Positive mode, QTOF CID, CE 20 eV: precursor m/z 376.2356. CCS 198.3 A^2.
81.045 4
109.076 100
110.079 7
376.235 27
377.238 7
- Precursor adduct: [M+H]+
- Which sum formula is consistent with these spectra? C19H29N5O3
- Peak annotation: 109.076 C6H9N2+; 81.045 C4H5N2+
- Which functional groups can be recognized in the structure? methoxy; tertiary amine; piperidine; pyrazole
- Suggested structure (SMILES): CCn1cc(CN2CCC(OC)(c3nc(C4CCOCC4)no3)CC2)cn1
- Name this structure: 1-[(1-ethyl-1H-pyrazol-4-yl)methyl]-4-methoxy-4-[3-(oxan-4-yl)-1,2,4-oxadiazol-5-yl]piperidine
